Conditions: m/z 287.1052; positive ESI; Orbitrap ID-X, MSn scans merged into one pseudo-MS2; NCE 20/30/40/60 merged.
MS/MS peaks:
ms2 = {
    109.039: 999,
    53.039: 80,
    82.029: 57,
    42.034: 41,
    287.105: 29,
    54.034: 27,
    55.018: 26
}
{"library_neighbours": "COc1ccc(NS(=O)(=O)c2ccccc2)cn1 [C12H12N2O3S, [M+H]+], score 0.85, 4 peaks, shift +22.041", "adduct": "[M+H]+", "formula": "C13H11FN6O", "groups": "amide; benzene ring; pyrazole; aryl fluoride", "smiles": "n1[nH]c(-c2ccccc2F)nc1NC(=O)c1cnn(C)c1"}
